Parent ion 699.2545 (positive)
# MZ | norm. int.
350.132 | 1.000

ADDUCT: [2M+H]+
FORMULA: C17H17F2N3O3
RDBE: 10
INSTRUMENT: Bruker timsTOF Pro 2
COLLISION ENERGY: 20 eV
CCS: 244.8
